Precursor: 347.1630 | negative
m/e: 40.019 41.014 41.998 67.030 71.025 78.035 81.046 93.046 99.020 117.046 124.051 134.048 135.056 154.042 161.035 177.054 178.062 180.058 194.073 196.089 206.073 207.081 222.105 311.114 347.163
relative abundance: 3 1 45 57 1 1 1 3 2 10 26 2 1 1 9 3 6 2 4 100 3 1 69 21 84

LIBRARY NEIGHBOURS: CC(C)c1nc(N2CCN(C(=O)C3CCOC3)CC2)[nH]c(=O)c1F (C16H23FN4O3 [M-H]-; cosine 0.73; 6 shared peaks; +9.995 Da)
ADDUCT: [M-H]-
CANDIDATE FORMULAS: C16H29O6P (+0.3 ppm), C16H21FN6O2 (-2.1 ppm), C15H28N2O5S (-4.6 ppm); 29 CHNOPSFCl formulas within 5 ppm
FORMULA: C16H21FN6O2
FRAGMENTS: 222.105 C11H13FN3O-, 196.089 C9H11FN3O-, 124.051 C5H6N3O-, 67.030 C3H3N2-, 41.998 CNO-
RDBE: 9
SMILES: CC(C)c1nc(N2CCN(C(=O)c3cn(C)cn3)CC2)[nH]c(=O)c1F
NAME: 5-fluoro-2-[4-(1-methyl-1H-imidazole-4-carbonyl)piperazin-1-yl]-6-(propan-2-yl)-3,4-dihydropyrimidin-4-one
INSTRUMENT: Orbitrap ID-X, MSn scans merged into one pseudo-MS2
COLLISION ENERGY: NCE 20/40/45/60 merged
